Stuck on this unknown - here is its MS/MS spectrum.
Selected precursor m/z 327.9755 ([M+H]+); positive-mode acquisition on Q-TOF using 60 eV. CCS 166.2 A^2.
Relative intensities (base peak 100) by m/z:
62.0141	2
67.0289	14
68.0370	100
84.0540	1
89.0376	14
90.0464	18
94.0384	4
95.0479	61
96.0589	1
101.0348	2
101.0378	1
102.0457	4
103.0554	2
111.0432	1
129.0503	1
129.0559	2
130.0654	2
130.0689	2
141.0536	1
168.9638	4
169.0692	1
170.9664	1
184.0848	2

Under [M+H]+, neutral M equals 327.9755 - 1.0073 = 326.9682 Da.
Allowing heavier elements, C11H10BrN3O2S fits at +1.6 ppm (RDBE 8).
Given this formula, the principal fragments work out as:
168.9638 C7H6Br+, loss of C4H5N3O2S
94.0384 C4H4N3+, loss of C7H7BrO2S
90.0464 C7H6+, loss of C4H5BrN3O2S
89.0376 C7H5+, loss of C4H6BrN3O2S
Conclusion: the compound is Cc1c(Br)cccc1S(=O)(=O)Nc1cnccn1, formula C11H10BrN3O2S.
